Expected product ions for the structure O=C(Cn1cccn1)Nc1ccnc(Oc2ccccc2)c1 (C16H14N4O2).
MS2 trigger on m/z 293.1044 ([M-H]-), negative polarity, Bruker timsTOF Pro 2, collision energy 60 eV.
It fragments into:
major at m/z 92.051 93.034 [C6H5O-] 116.051 144.045.
moderate at m/z 66.034 [C4H4N-] 67.029 [C3H3N2-] 107.025 [C5H3N2O-] 143.062.
CCS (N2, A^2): 174.8
